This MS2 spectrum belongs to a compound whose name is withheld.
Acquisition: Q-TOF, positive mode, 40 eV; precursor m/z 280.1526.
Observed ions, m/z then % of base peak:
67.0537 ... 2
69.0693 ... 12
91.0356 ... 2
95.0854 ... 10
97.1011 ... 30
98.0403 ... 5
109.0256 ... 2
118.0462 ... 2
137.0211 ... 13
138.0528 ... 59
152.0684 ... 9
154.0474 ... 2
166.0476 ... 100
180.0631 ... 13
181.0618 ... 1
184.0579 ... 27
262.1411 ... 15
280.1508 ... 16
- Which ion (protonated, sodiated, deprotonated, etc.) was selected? [M+H]+
- Elemental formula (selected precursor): C13H21F3NO2+
- Which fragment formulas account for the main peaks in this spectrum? 166.0476 C6H7F3NO+; 138.0528 C5H7F3N+; 97.1011 C7H13+
- Which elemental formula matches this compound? C13H20F3NO2
- Compound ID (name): (3S,4S)-1-(cyclohexylmethyl)-4-(trifluoromethyl)pyrrolidine-3-carboxylic acid
- Top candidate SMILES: O=C(O)C1CN(CC2CCCCC2)CC1C(F)(F)F
